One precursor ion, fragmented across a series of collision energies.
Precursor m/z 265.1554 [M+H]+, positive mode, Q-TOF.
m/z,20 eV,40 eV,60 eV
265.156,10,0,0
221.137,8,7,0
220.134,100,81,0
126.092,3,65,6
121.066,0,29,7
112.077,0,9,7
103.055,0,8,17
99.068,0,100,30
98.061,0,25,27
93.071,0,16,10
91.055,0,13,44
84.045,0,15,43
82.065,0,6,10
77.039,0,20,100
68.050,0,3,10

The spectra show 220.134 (C13H18NO2+) as the strongest signal at low energy, with 77.039 (C6H5+) taking its place at high energy.
1. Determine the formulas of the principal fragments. 220.134 C13H18NO2+; 126.092 C7H12NO+; 121.066 C8H9O+; 103.055 C8H7+; 99.068 C5H9NO+; 98.061 C5H8NO+; 93.071 C7H9+; 91.055 C7H7+
2. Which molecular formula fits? C14H20N2O3
3. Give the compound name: (2R,3S)-2-methyl-4-(2-phenoxyethyl)morpholine-3-carboxamide
4. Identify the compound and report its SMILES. CC1OCCN(CCOc2ccccc2)C1C(N)=O
